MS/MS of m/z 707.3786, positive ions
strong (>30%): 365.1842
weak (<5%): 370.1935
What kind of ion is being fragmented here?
[2M+Na]+
Elemental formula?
C20H26N2O3
Instrument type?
Bruker timsTOF Pro 2
Energy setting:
40 eV
CCS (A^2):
258.0
